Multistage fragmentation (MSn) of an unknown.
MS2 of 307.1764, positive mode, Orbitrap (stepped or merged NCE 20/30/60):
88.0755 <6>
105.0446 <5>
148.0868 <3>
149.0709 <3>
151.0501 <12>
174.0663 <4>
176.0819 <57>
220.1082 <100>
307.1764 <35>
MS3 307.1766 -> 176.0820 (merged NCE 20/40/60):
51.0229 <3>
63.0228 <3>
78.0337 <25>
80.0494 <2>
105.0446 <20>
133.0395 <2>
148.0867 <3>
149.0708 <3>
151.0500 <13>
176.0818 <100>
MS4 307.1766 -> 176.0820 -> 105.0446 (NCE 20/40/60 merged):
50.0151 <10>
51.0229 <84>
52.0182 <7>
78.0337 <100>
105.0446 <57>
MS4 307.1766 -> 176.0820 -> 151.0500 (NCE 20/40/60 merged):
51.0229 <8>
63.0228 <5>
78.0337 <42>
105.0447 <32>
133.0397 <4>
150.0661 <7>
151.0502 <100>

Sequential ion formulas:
C15H23N4O3+ -(C6H13NO2)-> C9H10N3O+ -(C3H5NO)-> C6H5N2+
ADDUCT	[M+H]+
FORMULA	C15H22N4O3
SMILES	Cc1nc(N2CCOCC2)ccc1NC(=O)N1CC(CO)C1
